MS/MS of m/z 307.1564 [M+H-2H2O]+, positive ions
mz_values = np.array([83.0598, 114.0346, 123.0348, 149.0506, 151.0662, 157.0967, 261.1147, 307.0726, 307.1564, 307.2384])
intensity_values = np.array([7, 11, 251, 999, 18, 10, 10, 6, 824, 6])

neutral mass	342.1692
candidate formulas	C18H22N4O3 (+3.1 ppm), C16H19FN8 (-4.1 ppm), C15H26ClF3N2O (+4.9 ppm); 23 CHNOPSFCl formulas within 5 ppm
formula	C18H22N4O3
precursor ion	C18H19N4O+
class	Benzene and substituted derivatives / Anilides
groups	amide, benzene ring, morpholine, pyrimidine
smiles	Cc1cc(=O)n(CC(=O)N(C)c2ccccc2)c(N2CCOCC2)n1
name	N-METHYL-2-[4-METHYL-2-(MORPHOLIN-4-YL)-6-OXO-1,6-DIHYDROPYRIMIDIN-1-YL]-N-PHENYLACETAMIDE
instrument	Orbitrap ID-X
collision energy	merged NCE 15/20/30/60
